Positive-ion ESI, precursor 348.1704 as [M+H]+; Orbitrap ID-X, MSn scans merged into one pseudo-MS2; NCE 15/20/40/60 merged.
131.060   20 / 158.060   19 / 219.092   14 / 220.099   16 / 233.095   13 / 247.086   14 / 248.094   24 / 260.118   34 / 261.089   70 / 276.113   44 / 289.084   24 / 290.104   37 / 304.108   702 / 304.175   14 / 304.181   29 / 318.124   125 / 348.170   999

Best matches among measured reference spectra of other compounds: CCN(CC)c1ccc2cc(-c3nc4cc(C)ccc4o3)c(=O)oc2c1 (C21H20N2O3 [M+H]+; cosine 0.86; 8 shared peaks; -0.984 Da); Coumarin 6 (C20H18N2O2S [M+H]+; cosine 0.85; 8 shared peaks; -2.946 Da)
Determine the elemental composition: C21H21N3O2
Annotated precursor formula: C21H22N3O2+
Give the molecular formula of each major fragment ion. 318.124 C19H16N3O2+; 304.108 C18H14N3O2+; 276.113 C17H14N3O+; 260.118 C17H14N3+
Chemical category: Phenylpropanoids and polyketides / Coumarins and derivatives
Best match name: Coumarin 30
SMILES: CCN(CC)c1ccc2cc(-c3nc4ccccc4n3C)c(=O)oc2c1
